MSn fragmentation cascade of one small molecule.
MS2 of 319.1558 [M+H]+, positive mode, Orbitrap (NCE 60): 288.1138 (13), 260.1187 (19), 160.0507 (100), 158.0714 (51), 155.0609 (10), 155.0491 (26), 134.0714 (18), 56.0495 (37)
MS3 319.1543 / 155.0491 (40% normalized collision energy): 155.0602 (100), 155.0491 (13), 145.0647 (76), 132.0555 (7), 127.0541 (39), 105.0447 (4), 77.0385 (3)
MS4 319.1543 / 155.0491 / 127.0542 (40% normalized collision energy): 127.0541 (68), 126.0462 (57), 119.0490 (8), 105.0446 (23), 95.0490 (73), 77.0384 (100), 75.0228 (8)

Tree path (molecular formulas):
C19H19N4O+, minus C8H12N4 gives C11H7O+, minus CO gives C10H7+
formula	C19H18N4O
smiles	CNC(=O)C1=C(C)Nc2nc3ccccc3n2C1c1ccccc1
name	N,2-dimethyl-4-phenyl-1,4-dihydropyrimido[1,2-a]benzimidazole-3-carboxamide
